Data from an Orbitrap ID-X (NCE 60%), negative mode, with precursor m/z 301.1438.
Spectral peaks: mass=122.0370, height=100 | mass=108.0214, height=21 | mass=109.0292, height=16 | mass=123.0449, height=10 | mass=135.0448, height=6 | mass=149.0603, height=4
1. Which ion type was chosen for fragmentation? [M-H]-
2. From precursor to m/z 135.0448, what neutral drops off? C10H14O2
3. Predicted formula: C18H22O4
4. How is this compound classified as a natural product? Shikimates and Phenylpropanoids / Lignans / Dibenzylbutane lignans
5. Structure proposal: CC(Cc1ccc(O)c(O)c1)C(C)Cc1ccc(O)c(O)c1
6. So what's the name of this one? Masoprocol
7. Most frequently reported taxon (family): Zygophyllaceae
